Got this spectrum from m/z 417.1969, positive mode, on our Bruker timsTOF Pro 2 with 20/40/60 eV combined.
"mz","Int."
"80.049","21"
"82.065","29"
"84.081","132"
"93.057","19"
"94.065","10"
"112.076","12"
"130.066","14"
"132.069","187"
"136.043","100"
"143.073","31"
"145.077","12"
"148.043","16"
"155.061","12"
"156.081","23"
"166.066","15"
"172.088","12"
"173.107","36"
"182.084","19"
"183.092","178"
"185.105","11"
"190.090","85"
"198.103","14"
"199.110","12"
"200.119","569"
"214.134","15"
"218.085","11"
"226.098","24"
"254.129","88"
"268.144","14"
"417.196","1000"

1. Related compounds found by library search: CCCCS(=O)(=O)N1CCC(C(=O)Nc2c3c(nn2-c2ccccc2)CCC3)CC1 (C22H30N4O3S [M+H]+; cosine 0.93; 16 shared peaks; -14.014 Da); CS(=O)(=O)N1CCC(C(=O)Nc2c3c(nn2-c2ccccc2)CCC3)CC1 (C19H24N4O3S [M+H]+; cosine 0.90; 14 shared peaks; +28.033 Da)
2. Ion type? [M+H]+
3. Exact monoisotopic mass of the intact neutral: 416.1882
4. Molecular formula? C21H28N4O3S
5. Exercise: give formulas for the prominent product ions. 200.119 C12H14N3+; 183.092 C12H11N2+; 84.081 C5H10N+
6. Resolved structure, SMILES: CCCS(=O)(=O)N1CCC(C(=O)Nc2c3c(nn2-c2ccccc2)CCC3)CC1
